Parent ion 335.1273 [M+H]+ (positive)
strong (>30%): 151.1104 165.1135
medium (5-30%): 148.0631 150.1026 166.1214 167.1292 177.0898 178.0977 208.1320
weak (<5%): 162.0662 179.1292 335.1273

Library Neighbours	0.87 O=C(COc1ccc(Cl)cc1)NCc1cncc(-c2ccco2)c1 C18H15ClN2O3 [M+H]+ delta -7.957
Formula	C16H19ClN4O2
Rdbe	9
Smiles	Cc1cc(CNC(=O)COc2ccc(Cl)cc2)nc(N(C)C)n1
Instrument	Orbitrap ID-X
Collision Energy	NCE 45
